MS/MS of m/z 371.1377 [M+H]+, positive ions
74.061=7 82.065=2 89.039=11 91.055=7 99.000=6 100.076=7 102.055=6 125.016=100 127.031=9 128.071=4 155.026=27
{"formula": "C17H23ClN2O5", "fragments": "155.026 C8H8ClO+; 127.031 C7H8Cl+; 125.016 C7H6Cl+; 89.039 C7H5+; 74.061 C3H8NO+", "diagnostic_ions": "125.016 = chlorobenzyl, 100.076 = methylene-morpholinium, 91.055 = benzyl/tropylium", "smiles": "COc1ccc(Cl)cc1CC(=O)N1CCOC(CN(C)CC(=O)O)C1", "instrument": "Bruker timsTOF Pro 2", "collision_energy": "60 eV", "ccs": "178.1"}
